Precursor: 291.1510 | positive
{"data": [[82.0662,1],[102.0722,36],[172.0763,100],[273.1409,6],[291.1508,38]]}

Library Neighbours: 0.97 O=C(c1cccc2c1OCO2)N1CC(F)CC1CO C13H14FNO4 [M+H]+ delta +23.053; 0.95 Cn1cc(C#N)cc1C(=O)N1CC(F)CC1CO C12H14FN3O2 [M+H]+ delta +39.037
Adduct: [M+H]+
Formula: C16H19FN2O2
Smiles: CC(C)(C#N)c1ccc(C(=O)N2CC(F)CC2CO)cc1
Name: 2-{4-[(2S,4S)-4-fluoro-2-(hydroxymethyl)pyrrolidine-1-carbonyl]phenyl}-2-methylpropanenitrile
Instrument: Bruker timsTOF Pro 2
Collision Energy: 20 eV
Ccs: 175.7
